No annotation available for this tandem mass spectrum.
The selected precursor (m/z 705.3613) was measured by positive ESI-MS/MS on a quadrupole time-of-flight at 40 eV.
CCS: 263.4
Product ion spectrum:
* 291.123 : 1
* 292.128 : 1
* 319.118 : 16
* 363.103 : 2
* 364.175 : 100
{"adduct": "[2M+Na]+", "formula": "C18H23N5O2", "smiles": "CN(C)C(=O)C(Cc1ccccc1)NC(=O)c1cc(C)nc(NC)n1"}
